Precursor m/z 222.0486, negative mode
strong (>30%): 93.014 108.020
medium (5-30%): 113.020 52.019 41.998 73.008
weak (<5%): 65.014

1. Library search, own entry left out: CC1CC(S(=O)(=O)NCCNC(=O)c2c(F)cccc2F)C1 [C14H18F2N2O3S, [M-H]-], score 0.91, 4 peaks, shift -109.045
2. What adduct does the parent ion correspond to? [M-H]-
3. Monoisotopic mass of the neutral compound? 223.0557
4. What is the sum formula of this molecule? C10H7F2N3O
5. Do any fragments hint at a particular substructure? 41.998 = cyanate
6. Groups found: amide, benzene ring, pyrazole, aryl fluoride
7. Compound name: CRAC intermediate 1
8. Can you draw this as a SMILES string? O=C(Nc1ccn[nH]1)c1c(F)cccc1F
9. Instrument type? Orbitrap ID-X
10. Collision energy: NCE 60
